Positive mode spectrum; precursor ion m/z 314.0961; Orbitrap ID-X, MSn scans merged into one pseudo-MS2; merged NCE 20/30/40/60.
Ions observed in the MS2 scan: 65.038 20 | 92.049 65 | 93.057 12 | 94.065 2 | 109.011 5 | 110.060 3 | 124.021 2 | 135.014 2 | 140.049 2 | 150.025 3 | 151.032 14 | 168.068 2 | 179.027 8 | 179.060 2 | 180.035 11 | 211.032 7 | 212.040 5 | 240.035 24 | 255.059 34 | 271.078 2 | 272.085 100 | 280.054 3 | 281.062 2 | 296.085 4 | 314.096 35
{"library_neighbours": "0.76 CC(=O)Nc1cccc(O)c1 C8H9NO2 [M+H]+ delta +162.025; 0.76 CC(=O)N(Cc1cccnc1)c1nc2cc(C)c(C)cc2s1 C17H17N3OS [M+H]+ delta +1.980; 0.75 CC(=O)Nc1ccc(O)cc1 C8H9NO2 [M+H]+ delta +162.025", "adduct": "[M+H]+", "formula": "C16H15N3O2S", "neutral_losses": "C2H2O (ketene) to 272.085", "groups": "amide, methoxy, benzene ring, pyridine, thiazole", "smiles": "COc1cccc2sc(N(Cc3cccnc3)C(C)=O)nc12"}
